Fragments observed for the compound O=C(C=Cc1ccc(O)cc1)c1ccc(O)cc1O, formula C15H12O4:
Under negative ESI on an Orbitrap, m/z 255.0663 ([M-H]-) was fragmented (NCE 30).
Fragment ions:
Ion m/z;Int.
119.050;100.0
135.008;50.5
153.019;26.5
91.019;13.0
255.065;9.6
